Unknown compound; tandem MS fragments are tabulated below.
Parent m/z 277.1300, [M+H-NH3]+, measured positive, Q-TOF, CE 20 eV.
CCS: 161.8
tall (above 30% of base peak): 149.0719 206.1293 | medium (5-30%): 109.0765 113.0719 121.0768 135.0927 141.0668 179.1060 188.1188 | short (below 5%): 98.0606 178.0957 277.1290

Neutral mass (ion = [M+H-NH3]+): 277.1300 + 16.0193 = 293.1493 Da.
Exam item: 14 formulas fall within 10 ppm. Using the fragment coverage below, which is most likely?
C13H19N5O3 +1.6 ppm, 99%
C11H16FN9 -6.8 ppm, 38%
C11H18F3N5O +10.0 ppm, 90%
m/z 141.0668 cannot arise from C11H18F3N5O, but from C13H19N5O3 it is readily C6H9N2O2+.
Record: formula C13H19N5O3; mass accuracy +1.6 ppm; RDBE 7; chosen by fragment support.
Top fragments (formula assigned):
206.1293 C11H16N3O+, loss of C2HNO2
188.1188 C11H14N3+, loss of C2H3NO3
149.0719 C8H9N2O+, loss of C5H8N2O2
141.0668 C6H9N2O2+, loss of C7H8N2O
121.0768 C7H9N2+, loss of C6H8N2O3
113.0719 C5H9N2O+, loss of C8H8N2O2
109.0765 C6H9N2+, loss of C7H8N2O3
Verdict: 2-{[1-(carbamoylamino)-1-oxopropan-2-yl](methyl)amino}-N-(6-methylpyridin-2-yl)acetamide, formula C13H19N5O3, SMILES Cc1cccc(NC(=O)CN(C)C(C)C(=O)NC(N)=O)n1.
